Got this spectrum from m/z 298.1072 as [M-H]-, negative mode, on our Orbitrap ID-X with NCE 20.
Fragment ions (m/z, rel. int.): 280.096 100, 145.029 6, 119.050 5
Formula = C17H17NO4
Name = N-trans-p-Coumaroyloctopamine
Smiles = O=C(C=Cc1ccc(O)cc1)NCC(O)c1ccc(O)cc1
